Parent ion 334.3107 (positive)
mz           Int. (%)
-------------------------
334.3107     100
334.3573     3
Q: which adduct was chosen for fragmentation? [M]+. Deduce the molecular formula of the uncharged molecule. C22H40NO+. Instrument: Orbitrap ID-X. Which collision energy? NCE 20%.
